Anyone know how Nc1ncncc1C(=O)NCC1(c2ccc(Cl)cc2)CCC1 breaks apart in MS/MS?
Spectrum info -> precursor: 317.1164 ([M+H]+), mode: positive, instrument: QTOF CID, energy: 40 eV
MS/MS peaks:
95.024(213) | 95.048(73) | 115.055(92) | 116.062(62) | 121.051(262) | 122.035(1000) | 125.016(860) | 139.062(159) | 150.054(824) | 151.032(135) | 164.070(51) | 168.058(504) | 244.064(93) | 271.076(278) | 289.086(609) | 317.118(89)
